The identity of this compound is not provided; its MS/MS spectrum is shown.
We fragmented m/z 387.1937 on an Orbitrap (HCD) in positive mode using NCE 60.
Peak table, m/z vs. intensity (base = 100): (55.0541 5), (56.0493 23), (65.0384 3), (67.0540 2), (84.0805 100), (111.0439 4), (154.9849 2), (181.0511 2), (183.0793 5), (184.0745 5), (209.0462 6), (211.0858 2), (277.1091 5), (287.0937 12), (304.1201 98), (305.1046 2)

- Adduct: [M+H]+
- what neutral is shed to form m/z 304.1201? C5H9N
- Formula: C22H22N6O
- Name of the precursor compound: Btk inhibitor 1
- Structure, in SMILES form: Nc1ncnc2c1c(-c1ccc(Oc3ccccc3)cc1)nn2C1CCCNC1
